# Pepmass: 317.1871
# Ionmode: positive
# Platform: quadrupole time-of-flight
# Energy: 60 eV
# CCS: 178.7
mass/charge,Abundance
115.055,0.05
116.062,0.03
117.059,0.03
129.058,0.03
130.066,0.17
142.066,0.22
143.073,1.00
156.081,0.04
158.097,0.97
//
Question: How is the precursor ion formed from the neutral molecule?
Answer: [M+H]+
Question: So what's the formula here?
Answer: C18H24N2O3
Question: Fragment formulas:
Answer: 158.097 C11H12N+, 143.073 C10H9N+, 142.066 C10H8N+, 130.066 C9H8N+, 115.055 C9H7+
Question: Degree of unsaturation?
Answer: 8
Question: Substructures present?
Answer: carboxylic acid; amide; benzene ring; indole
Question: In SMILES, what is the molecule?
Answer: c1[nH]c2c(CC)cccc2c1CC(=O)N(CC)CC(C)C(=O)O
